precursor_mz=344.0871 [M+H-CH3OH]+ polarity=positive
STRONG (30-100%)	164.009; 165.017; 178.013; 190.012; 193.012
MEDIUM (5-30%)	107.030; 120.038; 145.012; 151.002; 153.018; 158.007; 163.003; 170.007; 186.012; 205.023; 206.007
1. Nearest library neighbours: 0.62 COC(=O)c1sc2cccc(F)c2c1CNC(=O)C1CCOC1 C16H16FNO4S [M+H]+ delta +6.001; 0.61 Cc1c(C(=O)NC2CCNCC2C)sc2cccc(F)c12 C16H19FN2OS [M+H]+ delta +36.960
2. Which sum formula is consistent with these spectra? C18H18FN3O3S
3. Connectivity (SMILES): COCc1c(C(=O)N2CCCCC2c2ncon2)sc2cccc(F)c12
4. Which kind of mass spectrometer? Bruker timsTOF Pro 2
5. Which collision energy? 60 eV
6. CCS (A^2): 181.3
